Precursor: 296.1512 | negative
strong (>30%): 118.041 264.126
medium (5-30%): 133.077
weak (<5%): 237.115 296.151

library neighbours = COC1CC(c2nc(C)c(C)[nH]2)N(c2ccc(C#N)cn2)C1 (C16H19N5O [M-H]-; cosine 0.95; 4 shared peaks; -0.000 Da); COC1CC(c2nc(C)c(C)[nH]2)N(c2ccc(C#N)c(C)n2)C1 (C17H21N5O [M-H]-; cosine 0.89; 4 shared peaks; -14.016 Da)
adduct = [M-H]-
formula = C16H19N5O
fragments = 264.126 C15H14N5-, 237.115 C14H13N4-, 133.077 C8H9N2-, 118.041 C6H4N3-
smiles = COC1CC(c2nc(C)c(C)[nH]2)N(c2ccc(C#N)nc2)C1
instrument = Bruker timsTOF Pro 2
collision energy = 20 eV
ccs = 173.9
